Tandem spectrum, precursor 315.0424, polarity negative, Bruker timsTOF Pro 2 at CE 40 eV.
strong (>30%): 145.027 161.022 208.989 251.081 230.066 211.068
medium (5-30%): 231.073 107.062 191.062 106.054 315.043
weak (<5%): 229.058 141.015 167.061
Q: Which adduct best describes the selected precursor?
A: [M-H]-
Q: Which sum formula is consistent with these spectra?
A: C13H11F3N2O2S
Q: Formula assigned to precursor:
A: C13H10F3N2O2S-
Q: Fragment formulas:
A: 208.989 C7H4F3O2S-; 145.027 C7H4F3-; 107.062 C6H7N2-
Q: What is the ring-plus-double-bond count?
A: 8
Q: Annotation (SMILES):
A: Cc1cnccc1NS(=O)(=O)c1ccc(C(F)(F)F)cc1
